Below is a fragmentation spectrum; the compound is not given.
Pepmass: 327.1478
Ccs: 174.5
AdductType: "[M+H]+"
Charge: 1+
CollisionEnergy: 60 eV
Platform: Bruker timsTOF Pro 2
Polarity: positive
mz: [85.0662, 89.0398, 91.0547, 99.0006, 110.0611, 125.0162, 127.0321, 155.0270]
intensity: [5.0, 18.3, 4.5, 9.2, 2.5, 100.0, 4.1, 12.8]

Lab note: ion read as [M+H]+, so M = 327.1478 - 1.0073 = 326.1405 Da.
45 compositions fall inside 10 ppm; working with C16H23ClN2O3 (+2.5 ppm; RDBE 6).
Can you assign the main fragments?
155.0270 C8H8ClO+, loss of C8H16N2O2
127.0321 C7H8Cl+, loss of C9H16N2O3
125.0162 C7H6Cl+, loss of C9H18N2O3; chlorobenzyl
99.0006 C5H4Cl+, loss of C11H20N2O3
91.0547 C7H7+, loss of C9H17ClN2O3; benzyl/tropylium
89.0398 C7H5+, loss of C9H19ClN2O3
85.0662 C5H9O+, loss of C11H15ClN2O2
Candidate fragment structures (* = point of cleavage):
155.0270 *Cc1cc(Cl)ccc1OC
127.0321 *Cc1cc(Cl)ccc1*
125.0162 *Cc1cc(Cl)ccc1*
All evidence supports C16H23ClN2O3 with the connectivity COc1ccc(Cl)cc1CN(C)C(=O)C1(OC)CCNCC1.
